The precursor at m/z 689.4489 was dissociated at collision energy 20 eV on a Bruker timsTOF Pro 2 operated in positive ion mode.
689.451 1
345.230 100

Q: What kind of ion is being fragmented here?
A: [2M+H]+
Q: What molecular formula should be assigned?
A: C19H28N4O2
